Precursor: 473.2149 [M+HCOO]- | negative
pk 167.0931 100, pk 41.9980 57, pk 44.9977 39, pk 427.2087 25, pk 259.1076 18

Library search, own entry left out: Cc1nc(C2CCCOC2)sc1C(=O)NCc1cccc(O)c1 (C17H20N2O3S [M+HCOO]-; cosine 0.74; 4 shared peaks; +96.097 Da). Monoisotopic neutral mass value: 428.2172. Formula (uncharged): C21H28N6O4. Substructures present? amide, urea, benzene ring, pyrazole. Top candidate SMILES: C(=O)(Cn1nc(NC(=O)NC(C)c2ccc(OCC(=O)NC3CC3)cc2)cc1C)NC. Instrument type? Orbitrap ID-X. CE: NCE 20.
